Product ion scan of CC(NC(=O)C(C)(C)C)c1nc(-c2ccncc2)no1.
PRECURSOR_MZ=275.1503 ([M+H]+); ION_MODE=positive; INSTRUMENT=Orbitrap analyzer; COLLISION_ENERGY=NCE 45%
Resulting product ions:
(42.0340 4) (57.0700 53) (87.0555 9) (105.0450 100) (121.0401 12) (148.0512 13) (275.1523 3)
